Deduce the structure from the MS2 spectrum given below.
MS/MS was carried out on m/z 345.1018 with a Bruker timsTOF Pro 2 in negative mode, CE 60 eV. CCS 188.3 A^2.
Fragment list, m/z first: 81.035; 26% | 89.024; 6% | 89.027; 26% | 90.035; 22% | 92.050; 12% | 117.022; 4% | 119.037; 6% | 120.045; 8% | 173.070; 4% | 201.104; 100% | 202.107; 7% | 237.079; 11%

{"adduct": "[M-H]-", "formula": "C18H19ClN2O3", "smiles": "Cc1occc1C(=O)Nc1ccc(C(=O)N2CCCCC2)c(Cl)c1"}
